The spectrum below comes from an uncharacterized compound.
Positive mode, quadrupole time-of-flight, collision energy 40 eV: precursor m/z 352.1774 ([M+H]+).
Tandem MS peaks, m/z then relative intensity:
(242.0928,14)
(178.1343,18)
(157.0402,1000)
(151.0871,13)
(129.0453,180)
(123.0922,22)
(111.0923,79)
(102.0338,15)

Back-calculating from [M+H]+, 352.1774 - 1.0073 yields a neutral mass of 351.1701 Da.
Elemental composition C19H21N5O2 (+1.7 ppm, RDBE 12), picked from 41 formulas within 10 ppm.
Fragment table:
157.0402 C9H5N2O+, loss of C10H17N3O
129.0453 C8H5N2+, loss of C11H17N3O2
111.0923 C6H11N2+, loss of C13H11N3O2
Answer: C19H21N5O2, Cc1nn(C)c(C)c1C1OCCC1NC(=O)c1ccc2nccnc2c1
